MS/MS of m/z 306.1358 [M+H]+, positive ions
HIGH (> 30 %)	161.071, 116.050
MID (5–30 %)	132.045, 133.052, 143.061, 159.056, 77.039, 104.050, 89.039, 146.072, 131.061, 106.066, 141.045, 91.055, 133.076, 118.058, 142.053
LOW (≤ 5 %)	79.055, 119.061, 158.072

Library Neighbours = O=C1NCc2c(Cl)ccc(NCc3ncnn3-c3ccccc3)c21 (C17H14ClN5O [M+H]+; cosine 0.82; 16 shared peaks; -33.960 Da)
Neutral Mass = 305.1277
Candidate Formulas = C9H17ClFN9 (+1.9 ppm), C17H15N5O (+2.8 ppm), C13H23NO5S (-3.8 ppm), C7H21F2N7S2 (+5.7 ppm); 28 CHNOPSFCl formulas within 10 ppm
Formula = C17H15N5O
Diagnostic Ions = 77.039 = phenyl
Smiles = c1ccccc1-n1ncnc1CNc1cccc2c1C(=O)NC2
Instrument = Bruker timsTOF Pro 2
Collision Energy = 60 eV
Ccs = 169.7
